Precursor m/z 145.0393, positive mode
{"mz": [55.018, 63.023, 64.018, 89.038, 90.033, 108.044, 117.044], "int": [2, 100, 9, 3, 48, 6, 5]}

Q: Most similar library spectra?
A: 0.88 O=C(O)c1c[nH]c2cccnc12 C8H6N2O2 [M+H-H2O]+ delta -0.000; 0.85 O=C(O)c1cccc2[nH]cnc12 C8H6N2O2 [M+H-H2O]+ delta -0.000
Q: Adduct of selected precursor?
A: [M+H-H2O]+
Q: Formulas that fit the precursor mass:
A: C8H6N2O2 (-2.1 ppm)
Q: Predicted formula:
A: C8H6N2O2
Q: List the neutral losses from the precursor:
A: CO (carbon monoxide) to 117.044
Q: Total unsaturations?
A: 7
Q: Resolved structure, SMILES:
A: O=C(O)c1ccc2cccnn12
Q: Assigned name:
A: pyrrolo[1,2-b]pyridazine-7-carboxylic acid
Q: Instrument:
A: Orbitrap ID-X
Q: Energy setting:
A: NCE 60%
